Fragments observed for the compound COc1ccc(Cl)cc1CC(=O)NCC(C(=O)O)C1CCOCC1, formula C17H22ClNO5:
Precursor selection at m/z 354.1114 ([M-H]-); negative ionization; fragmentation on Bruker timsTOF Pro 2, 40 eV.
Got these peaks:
m/z,Abund %,ion
140.0035,9,C7H5ClO-
143.0710,8,C7H11O3-
172.0982,100,C8H14NO3-
Collision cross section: 180.5
